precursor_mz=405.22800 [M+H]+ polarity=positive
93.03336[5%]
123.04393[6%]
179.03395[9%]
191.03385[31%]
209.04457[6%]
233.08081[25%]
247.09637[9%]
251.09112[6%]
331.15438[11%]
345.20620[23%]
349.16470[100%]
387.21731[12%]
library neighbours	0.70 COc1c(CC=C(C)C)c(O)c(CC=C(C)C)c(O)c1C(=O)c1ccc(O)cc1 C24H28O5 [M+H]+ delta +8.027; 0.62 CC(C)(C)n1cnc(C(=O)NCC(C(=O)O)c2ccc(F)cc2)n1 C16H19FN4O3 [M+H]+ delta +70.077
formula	C23H32O6
fragments	349.16470 C19H25O6+, 345.20620 C21H29O4+, 233.08081 C13H13O4+
class	Organoheterocyclic compounds > Benzopyrans > 1-benzopyrans
smiles	CCCC(CC(=O)O)c1c(OC)c(CC=C(C)C)c(O)c2c1OC(C)C(C)C2=O
instrument	Orbitrap ID-X
collision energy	NCE 15/20/60 merged
